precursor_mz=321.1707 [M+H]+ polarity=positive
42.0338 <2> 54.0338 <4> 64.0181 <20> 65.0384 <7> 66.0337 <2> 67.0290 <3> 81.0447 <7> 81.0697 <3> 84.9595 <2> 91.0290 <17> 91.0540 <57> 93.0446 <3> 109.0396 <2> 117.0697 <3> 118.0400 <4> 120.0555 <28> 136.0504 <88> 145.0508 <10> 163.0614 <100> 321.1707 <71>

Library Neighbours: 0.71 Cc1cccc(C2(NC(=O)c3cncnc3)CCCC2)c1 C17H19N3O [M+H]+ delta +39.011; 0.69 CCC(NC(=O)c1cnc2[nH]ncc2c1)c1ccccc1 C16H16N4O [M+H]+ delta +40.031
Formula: C19H20N4O
Precursor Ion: C19H21N4O+
Diagnostic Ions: 91.0540 = benzyl/tropylium
Groups: amide, benzene ring, imidazole
Smiles: n1ccn2ccnc(C(=O)NCC3(Cc4ccccc4)CCC3)c12
Instrument: Orbitrap ID-X, MSn scans merged into one pseudo-MS2
Collision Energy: stepped or merged NCE 20/30/40/60
